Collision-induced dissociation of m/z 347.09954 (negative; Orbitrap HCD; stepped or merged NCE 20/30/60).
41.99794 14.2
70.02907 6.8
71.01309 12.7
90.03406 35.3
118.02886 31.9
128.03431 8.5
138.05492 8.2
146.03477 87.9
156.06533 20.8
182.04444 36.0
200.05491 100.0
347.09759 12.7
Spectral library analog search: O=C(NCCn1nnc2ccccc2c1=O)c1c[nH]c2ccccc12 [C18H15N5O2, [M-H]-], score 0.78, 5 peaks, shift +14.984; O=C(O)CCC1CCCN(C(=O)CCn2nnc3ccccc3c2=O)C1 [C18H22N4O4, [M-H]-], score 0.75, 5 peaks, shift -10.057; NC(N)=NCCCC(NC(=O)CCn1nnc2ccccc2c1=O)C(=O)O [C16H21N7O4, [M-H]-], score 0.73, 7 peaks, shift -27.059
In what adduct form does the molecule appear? [M-H]-
Write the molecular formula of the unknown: C15H16N4O6
Which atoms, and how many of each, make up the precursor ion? C15H15N4O6-
Annotate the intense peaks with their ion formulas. 41.99794 CNO-
What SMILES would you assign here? O=C(O)CCC(NC(=O)CCn1nnc2ccccc2c1=O)C(=O)O
